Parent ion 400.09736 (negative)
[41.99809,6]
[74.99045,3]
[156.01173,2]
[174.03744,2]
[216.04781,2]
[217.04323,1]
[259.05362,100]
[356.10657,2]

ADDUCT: [M-H]-
FORMULA: C19H19N3O5S
FRAGMENTS: 259.05362 C13H11N2O2S-, 41.99809 CNO-
CLASS: Organic acids and derivatives > Carboxylic acids and derivatives > Amino acids, peptides, and analogues
NAME: oxacillin
SMILES: Cc1onc(-c2ccccc2)c1C(=O)NC1C(=O)N2C1SC(C)(C)C2C(=O)O
INSTRUMENT: Orbitrap ID-X
COLLISION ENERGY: NCE 20
